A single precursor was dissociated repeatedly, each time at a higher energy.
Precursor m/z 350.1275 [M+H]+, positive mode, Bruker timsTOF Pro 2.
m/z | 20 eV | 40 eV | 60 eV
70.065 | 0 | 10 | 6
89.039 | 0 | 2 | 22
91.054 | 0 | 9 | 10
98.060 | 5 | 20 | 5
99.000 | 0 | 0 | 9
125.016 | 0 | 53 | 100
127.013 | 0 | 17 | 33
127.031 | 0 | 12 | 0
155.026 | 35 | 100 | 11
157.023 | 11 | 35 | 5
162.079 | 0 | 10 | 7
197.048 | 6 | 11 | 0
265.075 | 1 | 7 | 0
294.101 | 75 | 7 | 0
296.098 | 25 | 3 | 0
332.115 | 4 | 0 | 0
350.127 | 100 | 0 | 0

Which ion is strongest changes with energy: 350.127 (C17H21ClN3O3+) at the low end, 125.016 (C7H6Cl+) at the high end.
1. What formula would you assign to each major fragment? 294.101 C14H17ClN3O2+, 197.048 C9H10ClN2O+, 155.026 C8H8ClO+, 127.031 C7H8Cl+, 125.016 C7H6Cl+, 98.060 C5H8NO+, 89.039 C7H5+
2. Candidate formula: C17H20ClN3O3
3. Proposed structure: CCC(=O)N1CCC(c2nc(Cc3cc(Cl)ccc3OC)no2)C1
4. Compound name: 1-(3-{3-[(5-chloro-2-methoxyphenyl)methyl]-1,2,4-oxadiazol-5-yl}pyrrolidin-1-yl)propan-1-one
